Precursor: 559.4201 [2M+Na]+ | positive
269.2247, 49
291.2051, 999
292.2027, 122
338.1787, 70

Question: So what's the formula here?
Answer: C15H28N2O2
Question: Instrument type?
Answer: Bruker timsTOF Pro 2
Question: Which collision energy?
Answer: 60 eV
Question: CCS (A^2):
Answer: 248.7
